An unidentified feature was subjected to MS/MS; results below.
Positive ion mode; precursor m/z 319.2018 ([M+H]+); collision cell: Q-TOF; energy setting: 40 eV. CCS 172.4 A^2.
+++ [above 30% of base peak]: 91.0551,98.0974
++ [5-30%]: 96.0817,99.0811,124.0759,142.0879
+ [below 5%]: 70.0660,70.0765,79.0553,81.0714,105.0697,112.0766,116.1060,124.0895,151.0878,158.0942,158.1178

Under [M+H]+, neutral M equals 319.2018 - 1.0073 = 318.1945 Da.
Even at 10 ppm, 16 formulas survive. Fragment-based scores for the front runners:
C18H26N2O3 +0.6 ppm, 100%
C11H26N8OS -1.6 ppm, 99%
C12H27N6O2P +3.8 ppm, 100%
C11H23FN8O2 +5.4 ppm, 100%
Fragment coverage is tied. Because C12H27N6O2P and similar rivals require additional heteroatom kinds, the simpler C18H26N2O3 is chosen (+0.6 ppm; RDBE 7).
Subformula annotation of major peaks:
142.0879 C7H12NO2+, loss of C11H15NO
124.0759 C7H10NO+, loss of C11H17NO2
105.0697 C8H9+, loss of C10H18N2O3
99.0811 C6H11O+, loss of C12H16N2O2
98.0974 C6H12N+, loss of C12H15NO3
96.0817 C6H10N+, loss of C12H17NO3
91.0551 C7H7+, loss of C11H20N2O3; benzyl/tropylium
81.0714 C6H9+, loss of C12H18N2O3
70.0765 C5H10+, loss of C13H17N2O3
The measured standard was 2-[3-(1-hydroxyethyl)pyrrolidin-1-yl]-2-oxo-N-(4-phenylbutan-2-yl)acetamide (C18H26N2O3), SMILES CC(CCc1ccccc1)NC(=O)C(=O)N1CCC(C(C)O)C1.
Chiral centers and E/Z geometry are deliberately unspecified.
